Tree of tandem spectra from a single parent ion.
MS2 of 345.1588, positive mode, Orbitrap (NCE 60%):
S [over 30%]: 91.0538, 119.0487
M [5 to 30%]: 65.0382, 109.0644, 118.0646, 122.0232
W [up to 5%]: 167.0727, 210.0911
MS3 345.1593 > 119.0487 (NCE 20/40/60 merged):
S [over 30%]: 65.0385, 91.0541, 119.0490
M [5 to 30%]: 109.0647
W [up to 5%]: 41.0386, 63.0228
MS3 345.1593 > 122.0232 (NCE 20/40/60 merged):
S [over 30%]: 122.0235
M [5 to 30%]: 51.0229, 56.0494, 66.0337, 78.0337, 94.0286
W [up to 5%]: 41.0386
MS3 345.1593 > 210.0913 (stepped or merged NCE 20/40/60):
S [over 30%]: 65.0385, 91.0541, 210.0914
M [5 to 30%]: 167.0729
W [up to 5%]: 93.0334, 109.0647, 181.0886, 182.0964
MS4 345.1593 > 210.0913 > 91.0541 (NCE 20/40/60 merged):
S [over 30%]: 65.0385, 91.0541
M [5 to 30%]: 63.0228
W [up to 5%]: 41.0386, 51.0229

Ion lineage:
C22H21N2O2+ -(C14H14N2O)-> C8H7O+
C22H21N2O2+ -(C16H17N)-> C6H4NO2+
C22H21N2O2+ -(C8H9NO)-> C14H12NO+ -(C7H5NO)-> C7H7+
Fragmented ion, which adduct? [M+H]+
Best-fit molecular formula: C22H20N2O2
Predicted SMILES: Cc1ccc(C2=NN(C(=O)c3ccccc3C)C(c3ccco3)C2)cc1
